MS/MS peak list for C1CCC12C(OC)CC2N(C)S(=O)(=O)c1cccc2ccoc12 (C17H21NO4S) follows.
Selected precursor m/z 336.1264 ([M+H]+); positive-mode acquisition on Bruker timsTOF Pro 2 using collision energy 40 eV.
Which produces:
mz_values: [71.0499,77.0391,89.0390,91.0546,93.0703,94.0676,95.0862,117.0339]
intensity_values: [10,100,12,89,53,14,14,39]
ann: ["C4H7O+","C6H5+","C7H5+","C7H7+","C7H9+",null,"C7H11+","C8H5O+"]
Collision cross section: 267.5
